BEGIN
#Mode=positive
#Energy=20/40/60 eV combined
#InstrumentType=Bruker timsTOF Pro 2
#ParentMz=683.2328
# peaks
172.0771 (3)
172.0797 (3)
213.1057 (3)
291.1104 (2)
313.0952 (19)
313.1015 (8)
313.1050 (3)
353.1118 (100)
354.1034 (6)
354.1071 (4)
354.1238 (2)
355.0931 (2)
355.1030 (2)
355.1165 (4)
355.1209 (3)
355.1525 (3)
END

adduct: [2M+Na]+
formula: C15H20F2N2O2S
smiles: c1(OC(F)F)ccccc1N1CCC(NC(=O)C(C)SC)C1
